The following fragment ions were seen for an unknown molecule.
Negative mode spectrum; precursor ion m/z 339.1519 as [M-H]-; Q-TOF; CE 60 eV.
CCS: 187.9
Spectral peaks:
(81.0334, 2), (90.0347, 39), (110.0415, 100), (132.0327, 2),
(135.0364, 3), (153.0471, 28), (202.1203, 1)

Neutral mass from [M-H]-: 339.1519 + 1.0073 = 340.1592 Da.
Even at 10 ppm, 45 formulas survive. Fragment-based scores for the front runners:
C13H21FN8S -0.6 ppm, 100%
C20H21FN2O2 +1.4 ppm, 99%
C15H19F3N6 -9.3 ppm, 100%
Explained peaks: C20H21FN2O2 ties C15H19F3N6. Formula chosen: C20H21FN2O2 (+1.4 ppm, RDBE 11).
Subformula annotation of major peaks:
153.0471 C7H6FN2O-, loss of C13H14O
135.0364 C7H4FN2-, loss of C13H16O2
110.0415 C6H5FN-, loss of C14H15NO2
90.0347 C6H4N-, loss of C14H16FNO2
Solution: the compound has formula C20H21FN2O2 and SMILES NC(=O)c1cc(NC(=O)C2CCCC2Cc2ccccc2)ccc1F.
